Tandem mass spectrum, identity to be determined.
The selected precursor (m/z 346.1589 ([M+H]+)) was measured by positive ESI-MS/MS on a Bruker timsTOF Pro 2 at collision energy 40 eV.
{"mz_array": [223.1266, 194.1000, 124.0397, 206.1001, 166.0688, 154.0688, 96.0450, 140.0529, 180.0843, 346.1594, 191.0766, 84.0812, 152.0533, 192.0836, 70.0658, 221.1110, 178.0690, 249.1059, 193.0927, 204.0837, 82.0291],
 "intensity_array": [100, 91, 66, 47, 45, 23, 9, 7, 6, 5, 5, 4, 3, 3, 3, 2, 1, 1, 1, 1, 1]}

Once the [M+H]+ adduct is accounted for, M = 346.1589 - 1.0073 = 345.1516 Da.
Elemental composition C18H23N3O2S (+1.5 ppm, RDBE 9), picked from 58 formulas within 10 ppm.
Proposed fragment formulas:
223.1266 C12H19N2S+, loss of C6H5NO2
206.1001 C12H16NS+, loss of C6H8N2O2
194.1000 C11H16NS+, loss of C7H8N2O2
166.0688 C9H12NS+, loss of C9H12N2O2
124.0397 C6H6NO2+, loss of C12H18N2S
Proposed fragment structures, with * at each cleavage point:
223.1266 *N1CCCC(c2nc3c(s2)CCCC3)C1
206.1001 *CCCC(C*)c1nc2c(s1)CCCC2
124.0397 *C(=O)Cc1cc(C)on1
Annotated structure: 2-(5-methyl-1,2-oxazol-3-yl)-1-[3-(4,5,6,7-tetrahydro-1,3-benzothiazol-2-yl)piperidin-1-yl]ethan-1-one (C18H23N3O2S), c1(C2CCCN(C(=O)Cc3cc(C)on3)C2)nc2c(s1)CCCC2
WARNING: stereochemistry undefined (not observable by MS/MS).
